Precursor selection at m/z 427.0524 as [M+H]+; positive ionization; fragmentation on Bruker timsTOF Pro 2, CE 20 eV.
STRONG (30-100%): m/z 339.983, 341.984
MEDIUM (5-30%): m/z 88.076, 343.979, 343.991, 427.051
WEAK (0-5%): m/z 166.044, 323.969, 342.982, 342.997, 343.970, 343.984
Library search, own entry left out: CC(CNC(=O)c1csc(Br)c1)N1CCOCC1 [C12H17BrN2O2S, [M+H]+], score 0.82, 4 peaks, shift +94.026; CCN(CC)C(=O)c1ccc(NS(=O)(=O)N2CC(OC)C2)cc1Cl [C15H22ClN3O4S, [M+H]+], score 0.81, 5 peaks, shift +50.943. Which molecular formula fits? C17H20BrClN4O2. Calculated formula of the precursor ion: C17H21BrClN4O2+. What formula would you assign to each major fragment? 339.983 C13H12BrClN3O+, 88.076 C4H10NO+. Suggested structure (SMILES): O=C(Cn1cc(Br)cn1)NCC(c1ccc(Cl)cc1)N1CCOCC1.
